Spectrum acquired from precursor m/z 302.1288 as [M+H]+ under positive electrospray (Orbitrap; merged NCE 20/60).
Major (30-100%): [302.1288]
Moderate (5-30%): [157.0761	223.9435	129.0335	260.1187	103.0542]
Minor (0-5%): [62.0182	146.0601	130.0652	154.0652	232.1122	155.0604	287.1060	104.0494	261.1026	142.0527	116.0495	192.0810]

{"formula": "C19H15N3O", "name": "2-methyl-3,5-diphenylpyrazolo[1,5-a]pyrimidin-7-ol", "smiles": "Cc1[nH]n2c(=O)cc(-c3ccccc3)nc2c1-c1ccccc1"}
